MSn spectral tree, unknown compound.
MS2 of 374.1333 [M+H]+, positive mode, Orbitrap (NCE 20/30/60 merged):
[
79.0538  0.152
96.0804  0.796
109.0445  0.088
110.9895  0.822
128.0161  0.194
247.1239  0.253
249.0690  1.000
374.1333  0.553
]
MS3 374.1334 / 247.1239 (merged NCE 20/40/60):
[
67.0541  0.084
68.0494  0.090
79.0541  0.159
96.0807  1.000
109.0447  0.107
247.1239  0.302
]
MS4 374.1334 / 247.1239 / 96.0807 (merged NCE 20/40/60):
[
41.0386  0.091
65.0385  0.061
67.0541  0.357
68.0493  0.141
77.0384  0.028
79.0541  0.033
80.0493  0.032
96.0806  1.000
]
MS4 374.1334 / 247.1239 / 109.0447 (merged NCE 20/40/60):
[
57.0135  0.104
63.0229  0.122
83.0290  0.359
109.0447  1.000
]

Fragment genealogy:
C19H21FN3O2S+, minus C5H5NOS gives C14H16FN2O+, minus C8H6FNO gives C6H10N+
C19H21FN3O2S+, minus C5H5NOS gives C14H16FN2O+, minus C7H10N2O gives C7H6F+
What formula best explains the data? C19H20FN3O2S. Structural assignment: c1ccsc1C(=O)NC1CC2CC1N(C(=O)NCc1cccc(F)c1)C2. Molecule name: N-[(3-FLUOROPHENYL)METHYL]-6-(THIOPHENE-2-AMIDO)-2-AZABICYCLO[2.2.1]HEPTANE-2-CARBOXAMIDE.
